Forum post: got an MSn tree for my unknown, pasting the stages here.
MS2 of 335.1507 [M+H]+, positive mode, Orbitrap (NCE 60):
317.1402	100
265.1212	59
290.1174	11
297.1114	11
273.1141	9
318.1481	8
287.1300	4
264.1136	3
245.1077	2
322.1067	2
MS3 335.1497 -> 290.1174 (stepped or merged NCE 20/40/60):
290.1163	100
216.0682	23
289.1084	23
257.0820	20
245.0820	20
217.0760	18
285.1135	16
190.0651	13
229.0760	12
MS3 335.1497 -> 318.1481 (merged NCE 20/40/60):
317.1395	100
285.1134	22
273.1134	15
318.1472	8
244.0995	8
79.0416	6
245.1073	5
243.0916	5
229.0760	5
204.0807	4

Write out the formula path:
C19H19N4O2+ -(HO)-> C19H18N4O+
Question: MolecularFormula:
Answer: C19H18N4O2
Question: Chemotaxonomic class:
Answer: Indanes
Question: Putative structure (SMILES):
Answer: OCCn1cc(-c2ccc3c(c2)CCC3=NO)c(-c2ccncc2)n1
